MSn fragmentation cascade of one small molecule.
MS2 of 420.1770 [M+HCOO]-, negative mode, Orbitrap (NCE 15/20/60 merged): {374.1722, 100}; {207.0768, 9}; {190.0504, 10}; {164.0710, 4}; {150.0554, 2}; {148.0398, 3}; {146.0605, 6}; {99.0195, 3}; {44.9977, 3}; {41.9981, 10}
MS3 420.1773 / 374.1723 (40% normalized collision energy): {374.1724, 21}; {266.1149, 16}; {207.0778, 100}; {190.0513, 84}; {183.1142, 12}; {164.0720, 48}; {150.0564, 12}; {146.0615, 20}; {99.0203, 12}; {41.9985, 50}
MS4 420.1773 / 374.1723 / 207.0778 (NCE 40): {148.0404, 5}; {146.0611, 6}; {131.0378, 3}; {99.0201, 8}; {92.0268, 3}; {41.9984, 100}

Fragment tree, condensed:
C20H26N3O7-, minus CH2O2 gives C19H24N3O5-, minus C9H13NO2 gives C10H11N2O3-
Question: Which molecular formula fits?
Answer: C19H25N3O5
Question: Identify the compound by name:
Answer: 2-[(3-methoxyphenyl)formamido]-N-[6-oxo-2-(oxolan-2-yl)piperidin-3-yl]acetamide
Question: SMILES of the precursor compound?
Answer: COc1cccc(C(=O)NCC(=O)NC2CCC(=O)NC2C2CCCO2)c1
